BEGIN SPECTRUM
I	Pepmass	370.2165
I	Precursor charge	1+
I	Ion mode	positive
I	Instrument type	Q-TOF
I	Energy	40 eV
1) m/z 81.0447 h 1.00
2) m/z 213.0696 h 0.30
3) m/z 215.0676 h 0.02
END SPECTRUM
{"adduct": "[M+H]+", "formula": "C18H31N3O3S", "groups": "sulfone; secondary amine; pyrazole", "smiles": "CC(C)(C)C1OCCC1CNCc1cnn(C2(C)CCS(=O)(=O)C2)c1"}
